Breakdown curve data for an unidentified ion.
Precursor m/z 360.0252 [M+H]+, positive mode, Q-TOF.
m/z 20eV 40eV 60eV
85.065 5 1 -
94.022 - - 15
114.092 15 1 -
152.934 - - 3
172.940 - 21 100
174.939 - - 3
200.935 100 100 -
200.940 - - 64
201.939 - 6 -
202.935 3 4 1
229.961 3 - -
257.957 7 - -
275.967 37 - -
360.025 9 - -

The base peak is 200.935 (C7H3BrFO+) when the collision energy is low and 172.940 (C6H3BrF+) when it is high.
Fragments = 275.967 C9H8BrFNO3+; 200.935 C7H3BrFO+; 172.940 C6H3BrF+; 114.092 C6H12NO+; 94.022 C6H3F+
Formula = C14H15BrFNO4
Smiles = O=C(O)CN(C(=O)c1ccc(Br)c(F)c1)C1CCOCC1
Name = 2-[1-(4-bromo-3-fluorophenyl)-N-(oxan-4-yl)formamido]acetic acid
